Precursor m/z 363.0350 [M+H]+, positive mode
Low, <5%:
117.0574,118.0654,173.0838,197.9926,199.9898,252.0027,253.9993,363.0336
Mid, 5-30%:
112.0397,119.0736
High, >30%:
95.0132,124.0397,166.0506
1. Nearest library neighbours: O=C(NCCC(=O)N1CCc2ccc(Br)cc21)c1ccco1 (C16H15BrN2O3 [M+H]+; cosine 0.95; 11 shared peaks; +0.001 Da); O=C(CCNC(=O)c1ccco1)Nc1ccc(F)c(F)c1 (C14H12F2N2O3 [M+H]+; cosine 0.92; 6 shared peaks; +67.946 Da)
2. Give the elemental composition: C16H15BrN2O3
3. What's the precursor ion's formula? C16H16BrN2O3+
4. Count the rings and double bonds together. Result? 10
5. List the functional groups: amide, benzene ring, furan, aryl bromide
6. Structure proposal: O=C(NCCC(=O)N1CCc2cc(Br)ccc21)c1ccco1
7. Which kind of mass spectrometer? Bruker timsTOF Pro 2
8. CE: 20/40/60 eV combined
9. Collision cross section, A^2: 177.5
